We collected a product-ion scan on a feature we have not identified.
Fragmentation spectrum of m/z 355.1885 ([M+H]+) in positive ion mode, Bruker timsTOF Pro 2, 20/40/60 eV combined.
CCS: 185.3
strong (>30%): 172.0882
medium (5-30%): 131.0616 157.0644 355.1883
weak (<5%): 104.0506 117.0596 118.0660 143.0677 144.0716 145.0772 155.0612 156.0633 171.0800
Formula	C18H22N6O2
Groups	tertiary amine, pyridine, morpholine, pyrazole
Smiles	n1c(-c2ccncc2)c(CN2CC(C)OC(c3nc(C)no3)C2)cn1C
